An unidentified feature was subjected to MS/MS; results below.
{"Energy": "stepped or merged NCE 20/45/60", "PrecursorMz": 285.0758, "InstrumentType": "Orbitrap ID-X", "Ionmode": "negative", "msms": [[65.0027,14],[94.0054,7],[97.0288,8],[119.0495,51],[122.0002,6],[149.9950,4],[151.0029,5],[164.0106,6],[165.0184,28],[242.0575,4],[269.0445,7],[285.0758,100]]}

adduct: [M-H]-
formula: C16H14O5
smiles: COc1cc(O)cc(O)c1C(=O)C=Cc1ccc(O)cc1
name: Helichrysetin
main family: Zingiberaceae
